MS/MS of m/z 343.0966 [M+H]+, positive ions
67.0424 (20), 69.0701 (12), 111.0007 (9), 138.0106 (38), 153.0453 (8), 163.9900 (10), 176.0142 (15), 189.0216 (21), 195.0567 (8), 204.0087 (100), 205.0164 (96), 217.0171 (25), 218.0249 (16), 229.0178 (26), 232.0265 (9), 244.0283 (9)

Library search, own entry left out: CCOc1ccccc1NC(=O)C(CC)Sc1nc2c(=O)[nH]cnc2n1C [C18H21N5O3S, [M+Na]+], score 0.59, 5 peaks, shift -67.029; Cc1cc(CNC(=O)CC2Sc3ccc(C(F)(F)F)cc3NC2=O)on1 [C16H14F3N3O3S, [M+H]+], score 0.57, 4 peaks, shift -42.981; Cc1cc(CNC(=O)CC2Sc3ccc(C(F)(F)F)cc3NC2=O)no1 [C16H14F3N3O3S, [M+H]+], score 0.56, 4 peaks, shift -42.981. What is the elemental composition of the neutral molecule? C17H15ClN4O2. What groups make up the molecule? nitrile, benzene ring, pyridine, aryl chloride. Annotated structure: CC(C)Cc1nc(Cn2cc(C#N)c(=O)c3cc(Cl)ccc32)no1. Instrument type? Bruker timsTOF Pro 2. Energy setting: 60 eV. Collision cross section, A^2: 182.5.
